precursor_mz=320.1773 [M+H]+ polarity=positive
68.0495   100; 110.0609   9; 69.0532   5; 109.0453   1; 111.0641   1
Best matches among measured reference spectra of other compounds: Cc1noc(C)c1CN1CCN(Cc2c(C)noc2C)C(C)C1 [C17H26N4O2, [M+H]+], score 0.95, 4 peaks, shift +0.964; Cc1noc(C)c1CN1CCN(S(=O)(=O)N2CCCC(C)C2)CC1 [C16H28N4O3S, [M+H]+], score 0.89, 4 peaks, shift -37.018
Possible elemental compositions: C17H22FN3O2 (+1.3 ppm), C12H22F5N3O (+5.4 ppm), C10H19F2N9O (+6.1 ppm); 21 CHNOPSFCl formulas within 10 ppm
Provide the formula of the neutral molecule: C17H22FN3O2
For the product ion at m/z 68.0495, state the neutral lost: C13H17FN2O2
Which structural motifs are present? amide, tertiary amine, benzene ring, aryl fluoride
Structural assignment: Cc1ccc(F)cc1NC(=O)C(C)N(C)Cc1c(C)noc1C
Instrument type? Bruker timsTOF Pro 2
Collision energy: 60 eV
Collision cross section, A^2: 178.0
